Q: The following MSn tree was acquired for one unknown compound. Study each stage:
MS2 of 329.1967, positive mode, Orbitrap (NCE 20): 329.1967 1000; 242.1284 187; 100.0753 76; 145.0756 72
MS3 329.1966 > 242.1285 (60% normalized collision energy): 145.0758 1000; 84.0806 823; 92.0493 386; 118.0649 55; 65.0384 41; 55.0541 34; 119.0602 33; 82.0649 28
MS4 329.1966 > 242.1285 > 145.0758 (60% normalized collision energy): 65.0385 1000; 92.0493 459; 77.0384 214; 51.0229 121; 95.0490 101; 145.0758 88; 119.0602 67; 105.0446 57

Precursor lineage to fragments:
C18H25N4O2+ -(C4H9NO)-> C14H16N3O+ -(C5H7NO)-> C9H9N2+
What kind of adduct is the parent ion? [M+H]+. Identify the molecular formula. C18H24N4O2. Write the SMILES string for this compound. O=C(Cn1c(CN2CCOCC2)nc2ccccc21)N1CCCC1.
